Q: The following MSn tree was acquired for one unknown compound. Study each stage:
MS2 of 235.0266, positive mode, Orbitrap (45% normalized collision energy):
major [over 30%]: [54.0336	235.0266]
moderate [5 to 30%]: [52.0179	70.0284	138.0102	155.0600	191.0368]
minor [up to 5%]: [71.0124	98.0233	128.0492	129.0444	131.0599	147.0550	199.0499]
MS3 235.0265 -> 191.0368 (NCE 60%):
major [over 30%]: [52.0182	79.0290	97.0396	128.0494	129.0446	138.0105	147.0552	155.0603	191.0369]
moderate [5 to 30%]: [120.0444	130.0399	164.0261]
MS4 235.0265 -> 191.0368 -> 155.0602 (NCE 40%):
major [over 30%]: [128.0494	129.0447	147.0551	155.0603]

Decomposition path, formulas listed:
C11H8ClN2O2+ -(CO2)-> C10H8ClN2+ -(ClH)-> C10H7N2+
adduct	[M+H]+
formula	C11H7ClN2O2
smiles	O=C(O)c1cnc(-c2ccccc2Cl)nc1
name	2-(2-CHLOROPHENYL)PYRIMIDINE-5-CARBOXYLIC ACID
